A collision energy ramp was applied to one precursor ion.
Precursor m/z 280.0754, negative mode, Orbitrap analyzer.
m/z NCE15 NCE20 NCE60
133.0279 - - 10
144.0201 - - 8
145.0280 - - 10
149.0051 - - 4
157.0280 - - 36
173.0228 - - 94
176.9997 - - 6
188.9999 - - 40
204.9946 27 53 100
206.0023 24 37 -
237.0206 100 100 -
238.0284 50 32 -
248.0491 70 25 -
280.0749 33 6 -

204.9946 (C8H3N3O2S-) becomes the base peak at high energy, while 237.0206 (C9H7N3O3S-) holds that role at low energy.
Give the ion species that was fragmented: [M-H]-. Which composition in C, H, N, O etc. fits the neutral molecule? C12H15N3O3S. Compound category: Organoheterocyclic compounds > Benzimidazoles. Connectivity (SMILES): CCC[S+]([O-])c1ccc2nc(NC(=O)OC)[nH]c2c1. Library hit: Ricobendazole. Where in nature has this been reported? Penicillium solitum.
